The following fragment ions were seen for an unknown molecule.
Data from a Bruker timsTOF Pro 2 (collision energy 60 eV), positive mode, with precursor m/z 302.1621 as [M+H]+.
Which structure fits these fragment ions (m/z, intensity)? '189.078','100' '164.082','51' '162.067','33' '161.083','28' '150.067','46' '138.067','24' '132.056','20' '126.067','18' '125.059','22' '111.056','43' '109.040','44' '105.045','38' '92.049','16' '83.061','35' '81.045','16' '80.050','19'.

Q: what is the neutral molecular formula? C15H19N5O2. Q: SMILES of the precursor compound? C1CC(c2noc(C3CC3)n2)CN(c2nccn(C)c2=O)C1. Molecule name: 3-[3-(5-cyclopropyl-1,2,4-oxadiazol-3-yl)piperidin-1-yl]-1-methyl-1,2-dihydropyrazin-2-one.
